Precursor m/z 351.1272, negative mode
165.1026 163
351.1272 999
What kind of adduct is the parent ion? [M-H]-. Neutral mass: 352.1347. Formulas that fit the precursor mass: C16H18F2N4O3 (-0.6 ppm), C13H22ClF5N2O (+1.1 ppm), C9H15F3N10O2 (+3.8 ppm), C13H24F4O4S (+3.8 ppm); 40 CHNOPSFCl formulas within 5 ppm. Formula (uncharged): C16H18F2N4O3. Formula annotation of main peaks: 165.1026 C9H13N2O-. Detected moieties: amide, pyridine, pyrazole. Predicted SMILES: Cc1c(C(=O)Nc2ccc(OC(F)F)nc2)cnn1C1CCOCC1. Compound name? N-[6-(difluoromethoxy)pyridin-3-yl]-5-methyl-1-(oxan-4-yl)-1H-pyrazole-4-carboxamide. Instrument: Orbitrap ID-X. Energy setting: 20% (normalized).
